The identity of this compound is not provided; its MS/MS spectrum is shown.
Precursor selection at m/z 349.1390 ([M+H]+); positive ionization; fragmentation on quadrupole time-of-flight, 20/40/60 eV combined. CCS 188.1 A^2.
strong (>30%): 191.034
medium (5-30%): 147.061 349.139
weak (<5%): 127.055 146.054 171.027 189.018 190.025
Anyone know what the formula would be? C18H21FN2O2S. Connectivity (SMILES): O=C(CN1CCCC(O)C1)NC(c1ccc(F)cc1)c1cccs1.
